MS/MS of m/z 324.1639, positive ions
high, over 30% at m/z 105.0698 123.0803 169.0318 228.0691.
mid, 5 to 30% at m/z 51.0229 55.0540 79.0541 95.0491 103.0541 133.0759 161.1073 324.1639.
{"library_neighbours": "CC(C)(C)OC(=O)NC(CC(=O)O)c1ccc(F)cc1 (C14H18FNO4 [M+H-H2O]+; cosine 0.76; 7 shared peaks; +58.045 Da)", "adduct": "[M+H]+", "neutral_mass": "323.1555", "formula": "C17H25NO3S", "smiles": "Cc1ccc(S(=O)(=O)CC(=O)NC2CCCCCC2)cc1C", "instrument": "Orbitrap ID-X, MSn scans merged into one pseudo-MS2", "collision_energy": "stepped or merged NCE 15/20/30/40/60"}
